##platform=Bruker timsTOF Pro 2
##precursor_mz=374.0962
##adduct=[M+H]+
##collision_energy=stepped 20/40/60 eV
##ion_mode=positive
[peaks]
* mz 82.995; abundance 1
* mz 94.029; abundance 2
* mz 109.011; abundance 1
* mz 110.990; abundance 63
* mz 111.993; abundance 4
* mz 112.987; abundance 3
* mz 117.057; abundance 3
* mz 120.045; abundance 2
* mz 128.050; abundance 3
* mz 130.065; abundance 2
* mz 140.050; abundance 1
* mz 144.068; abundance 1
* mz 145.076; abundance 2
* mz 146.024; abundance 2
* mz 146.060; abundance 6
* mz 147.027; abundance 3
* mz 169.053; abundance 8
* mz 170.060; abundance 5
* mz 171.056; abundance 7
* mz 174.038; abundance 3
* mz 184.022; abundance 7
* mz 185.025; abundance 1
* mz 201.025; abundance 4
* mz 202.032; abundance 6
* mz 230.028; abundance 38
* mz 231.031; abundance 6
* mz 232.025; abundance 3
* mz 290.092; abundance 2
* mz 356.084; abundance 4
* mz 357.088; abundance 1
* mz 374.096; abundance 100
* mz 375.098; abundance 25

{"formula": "C21H15N3O2S", "smiles": "O=C(Nc1cnc2ccccc2c1)c1cccc(NC(=O)c2cccs2)c1"}
